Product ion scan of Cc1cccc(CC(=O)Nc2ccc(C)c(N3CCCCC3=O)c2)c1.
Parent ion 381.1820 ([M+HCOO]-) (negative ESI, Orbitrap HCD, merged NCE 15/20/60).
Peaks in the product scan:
strong (>30%): 44.998 335.176 [C21H23N2O2-]
medium (5-30%): 105.070 [C8H9-]
